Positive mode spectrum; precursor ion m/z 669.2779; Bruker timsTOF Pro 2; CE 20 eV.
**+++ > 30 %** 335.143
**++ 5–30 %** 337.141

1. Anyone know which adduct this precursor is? [2M+H]+
2. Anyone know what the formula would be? C17H22N2O3S
